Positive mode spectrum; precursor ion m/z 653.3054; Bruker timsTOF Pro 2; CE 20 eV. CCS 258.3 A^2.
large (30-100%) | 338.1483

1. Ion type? [2M+Na]+
2. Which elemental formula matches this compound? C17H21N3O3
3. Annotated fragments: 338.1483 C17H21N3NaO3+
